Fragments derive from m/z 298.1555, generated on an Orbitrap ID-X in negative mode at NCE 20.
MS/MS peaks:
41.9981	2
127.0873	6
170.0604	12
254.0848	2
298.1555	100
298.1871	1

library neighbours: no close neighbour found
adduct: [M-H]-
candidate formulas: C9H25N5O4S (+0.2 ppm), C17H21N3O2 (-2.0 ppm), C12H21F4N3O (+2.3 ppm), C10H21N9S (-4.3 ppm), C10H26FN5S2 (+4.7 ppm); 10 CHNOPSFCl formulas within 5 ppm
formula: C17H21N3O2
precursor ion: C17H20N3O2-
fragments: 170.0604 C11H8NO-, 127.0873 C6H11N2O-
rdbe: 9
smiles: c12ccc(CCC(=O)N3CCCCC3C(N)=O)cc1cc[nH]2
